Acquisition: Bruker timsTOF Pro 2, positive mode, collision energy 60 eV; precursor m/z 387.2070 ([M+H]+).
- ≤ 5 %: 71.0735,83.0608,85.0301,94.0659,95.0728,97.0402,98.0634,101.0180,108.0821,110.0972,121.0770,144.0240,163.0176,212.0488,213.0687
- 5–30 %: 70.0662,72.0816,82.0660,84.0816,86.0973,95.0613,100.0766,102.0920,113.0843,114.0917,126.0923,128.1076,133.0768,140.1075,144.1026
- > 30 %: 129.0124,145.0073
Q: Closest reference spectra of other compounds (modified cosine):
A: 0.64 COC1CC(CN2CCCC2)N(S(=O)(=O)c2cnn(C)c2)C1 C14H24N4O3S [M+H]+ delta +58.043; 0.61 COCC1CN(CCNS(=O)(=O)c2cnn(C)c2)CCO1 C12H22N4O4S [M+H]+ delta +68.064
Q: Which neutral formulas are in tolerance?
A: C19H32Cl2N4 (-1.8 ppm), C17H30N4O4S (+2.5 ppm), C17H33F2O5P (-9.4 ppm); 76 CHNOPSFCl formulas within 10 ppm
Q: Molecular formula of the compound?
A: C17H30N4O4S
Q: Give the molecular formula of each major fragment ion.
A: 145.0073 C4H5N2O2S+, 129.0124 C4H5N2OS+, 86.0973 C5H12N+
Q: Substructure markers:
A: 100.0766 = methylene-morpholinium
Q: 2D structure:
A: C1(CO)(CNS(=O)(=O)c2cc(C)nn2C2CCCC2)COCC(C)N1C
